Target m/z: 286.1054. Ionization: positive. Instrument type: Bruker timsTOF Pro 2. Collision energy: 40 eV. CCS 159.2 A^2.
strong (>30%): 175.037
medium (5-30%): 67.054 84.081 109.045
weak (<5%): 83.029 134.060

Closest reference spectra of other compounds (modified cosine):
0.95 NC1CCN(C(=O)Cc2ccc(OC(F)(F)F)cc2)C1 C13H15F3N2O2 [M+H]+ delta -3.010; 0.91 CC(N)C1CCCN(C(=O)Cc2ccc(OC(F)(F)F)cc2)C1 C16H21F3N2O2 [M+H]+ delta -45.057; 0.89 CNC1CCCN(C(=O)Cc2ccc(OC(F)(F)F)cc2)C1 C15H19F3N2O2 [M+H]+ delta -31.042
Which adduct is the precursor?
[M+H-CH3OH]+
Possible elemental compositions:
C7H21Cl2N9O (-0.9 ppm), C10H24NO8P (+1.2 ppm), C15H18F3NO3 (+1.5 ppm), C13H18ClF2N5 (+7.8 ppm); 48 CHNOPSFCl formulas within 10 ppm
Neutral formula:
C15H18F3NO3
Fragment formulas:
175.037 C8H6F3O+; 84.081 C5H10N+; 67.054 C5H7+
If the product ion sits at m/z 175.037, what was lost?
C6H9NO
Compound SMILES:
COCC1CCC1NC(=O)Cc1cccc(OC(F)(F)F)c1
